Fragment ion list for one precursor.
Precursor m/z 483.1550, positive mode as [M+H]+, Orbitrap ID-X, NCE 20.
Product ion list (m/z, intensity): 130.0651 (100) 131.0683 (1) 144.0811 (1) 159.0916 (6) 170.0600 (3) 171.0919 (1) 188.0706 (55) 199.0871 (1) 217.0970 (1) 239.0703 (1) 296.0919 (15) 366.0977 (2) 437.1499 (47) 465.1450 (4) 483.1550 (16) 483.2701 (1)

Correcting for [M+H]+, the parent compound comes out at 483.1550 - 1.0073 = 482.1477 Da.
There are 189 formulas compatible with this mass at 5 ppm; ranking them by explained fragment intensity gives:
C28H22N2O6 -0.1 ppm, 99%
C26H24F2N2O3S +0.3 ppm, 99%
C19H24FN6O6P -0.4 ppm, 99%
Result: C28H22N2O6 (-0.1 ppm, RDBE 19). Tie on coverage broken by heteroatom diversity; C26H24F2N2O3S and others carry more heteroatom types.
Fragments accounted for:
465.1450 C28H21N2O5+, loss of water (H2O)
437.1499 C27H21N2O4+, loss of formic acid (or H2O + CO) (CH2O2)
296.0919 C17H14NO4+, loss of C11H9NO2
188.0706 C11H10NO2+, loss of C17H13NO4
159.0916 C10H11N2+, loss of C18H12O6; tryptophan immonium
130.0651 C9H8N+, loss of C19H15NO6; indolylmethyl (quinolinium)
Substructures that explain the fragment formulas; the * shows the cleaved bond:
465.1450 *C(=O)C(Cc1c[nH]c2ccccc12)NC(=O)COc1ccc2c(-c3ccccc3)cc(=O)oc2c1
437.1499 *C(Cc1c[nH]c2ccccc12)NC(=O)COc1ccc2c(-c3ccccc3)cc(=O)oc2c1
296.0919 *NC(=O)COc1ccc2c(-c3ccccc3)cc(=O)oc2c1
188.0706 *C(Cc1c[nH]c2ccccc12)C(=O)O
Formula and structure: C28H22N2O6; O=C(COc1ccc2c(-c3ccccc3)cc(=O)oc2c1)NC(Cc1c[nH]c2ccccc12)C(=O)O
